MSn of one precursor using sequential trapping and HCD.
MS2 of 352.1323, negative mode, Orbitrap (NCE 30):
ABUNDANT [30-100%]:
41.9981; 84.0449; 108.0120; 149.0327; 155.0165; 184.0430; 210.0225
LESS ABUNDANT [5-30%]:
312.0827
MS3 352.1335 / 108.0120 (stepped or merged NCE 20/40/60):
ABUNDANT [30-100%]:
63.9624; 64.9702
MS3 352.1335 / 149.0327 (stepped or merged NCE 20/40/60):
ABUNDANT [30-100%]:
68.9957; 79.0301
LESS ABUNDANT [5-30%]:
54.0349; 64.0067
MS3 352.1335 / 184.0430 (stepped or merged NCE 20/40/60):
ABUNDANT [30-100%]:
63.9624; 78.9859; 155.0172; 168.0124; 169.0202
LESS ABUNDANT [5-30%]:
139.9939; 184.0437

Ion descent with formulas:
C16H22N3O4S-, minus C8H12N2O2 gives C8H10NO2S-
1. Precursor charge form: [M-H]-
2. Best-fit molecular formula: C16H23N3O4S
3. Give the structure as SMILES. CC(CN1CCCC1=O)NC(=O)NCc1ccc(S(C)(=O)=O)cc1
